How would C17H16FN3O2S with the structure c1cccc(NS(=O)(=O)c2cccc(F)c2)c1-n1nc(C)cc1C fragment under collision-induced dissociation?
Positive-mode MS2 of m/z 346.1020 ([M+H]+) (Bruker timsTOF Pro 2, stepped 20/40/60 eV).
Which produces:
187.1110 100
346.1029 81 C17H17FN3O2S+
145.0766 66
172.0877 61
131.0609 20
186.1029 15 C11H12N3+
133.0763 13
169.0765 13 C11H9N2+
171.0911 12 C11H11N2+
132.0679 10
147.0912 8
170.0828 7 C11H10N2+
159.0921 6 C10H11N2+
119.0613 6
118.0621 3
104.0496 3
Ion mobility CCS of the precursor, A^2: 171.9
